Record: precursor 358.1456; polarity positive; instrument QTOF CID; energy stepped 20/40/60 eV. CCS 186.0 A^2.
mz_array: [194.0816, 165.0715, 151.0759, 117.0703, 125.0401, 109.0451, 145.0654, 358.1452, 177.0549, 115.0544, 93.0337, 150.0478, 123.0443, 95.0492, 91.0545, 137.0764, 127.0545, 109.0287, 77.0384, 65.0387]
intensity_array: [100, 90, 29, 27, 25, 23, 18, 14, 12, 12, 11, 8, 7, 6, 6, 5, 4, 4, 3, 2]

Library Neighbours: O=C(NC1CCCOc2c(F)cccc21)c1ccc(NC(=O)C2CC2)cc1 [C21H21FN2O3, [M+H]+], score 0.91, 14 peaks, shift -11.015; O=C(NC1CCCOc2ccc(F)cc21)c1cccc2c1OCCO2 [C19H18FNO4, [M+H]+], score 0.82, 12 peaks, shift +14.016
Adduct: [M+H]+
Formula: C20H20FNO4
Precursor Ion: C20H21FNO4+
Fragments: 194.0816 C10H12NO3+; 165.0715 C10H10FO+; 151.0759 C9H11O2+; 125.0401 C7H6FO+; 117.0703 C9H9+
Smiles: O=C(NC1CCCOc2c(F)cccc21)c1ccc2c(c1)OCCCO2
Name: N-(9-fluoro-2,3,4,5-tetrahydro-1-benzoxepin-5-yl)-3,4-dihydro-2H-1,5-benzodioxepine-7-carboxamide
